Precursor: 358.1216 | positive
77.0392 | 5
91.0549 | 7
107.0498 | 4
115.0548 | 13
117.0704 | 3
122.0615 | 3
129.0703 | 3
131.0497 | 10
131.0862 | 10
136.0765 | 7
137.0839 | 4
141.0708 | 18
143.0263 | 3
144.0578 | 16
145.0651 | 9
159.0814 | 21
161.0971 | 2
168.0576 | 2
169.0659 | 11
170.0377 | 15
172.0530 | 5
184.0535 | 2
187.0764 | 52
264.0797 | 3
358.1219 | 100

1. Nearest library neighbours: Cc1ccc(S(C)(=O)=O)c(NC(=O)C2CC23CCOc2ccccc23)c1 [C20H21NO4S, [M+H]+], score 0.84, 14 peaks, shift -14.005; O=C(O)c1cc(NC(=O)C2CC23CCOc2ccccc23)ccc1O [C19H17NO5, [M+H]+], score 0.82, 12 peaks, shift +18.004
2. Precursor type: [M+H]+
3. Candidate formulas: C20H20ClNO3 (+3.2 ppm), C15H26ClF2NS2 (-5.6 ppm), C17H22Cl2FN3 (-8.8 ppm); 87 CHNOPSFCl formulas within 10 ppm
4. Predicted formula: C20H20ClNO3
5. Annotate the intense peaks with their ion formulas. 187.0764 C12H11O2+; 170.0377 C8H9ClNO+; 169.0659 C12H9O+; 159.0814 C11H11O+; 144.0578 C7H11ClN+; 141.0708 C11H9+; 131.0862 C10H11+; 115.0548 C9H7+
6. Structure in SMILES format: Cc1cc(NC(=O)C2CC23CCOc2ccccc23)c(Cl)cc1OC
7. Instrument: Bruker timsTOF Pro 2
8. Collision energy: 20/40/60 eV combined
9. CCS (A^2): 182.0
